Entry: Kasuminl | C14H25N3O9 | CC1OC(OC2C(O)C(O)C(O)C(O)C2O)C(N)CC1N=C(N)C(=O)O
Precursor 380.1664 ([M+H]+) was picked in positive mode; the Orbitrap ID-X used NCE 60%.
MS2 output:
#Mass;abundance
43.018;7
45.045;3
53.038;4
59.060;4
70.065;100
89.034;2
95.049;2
112.076;22
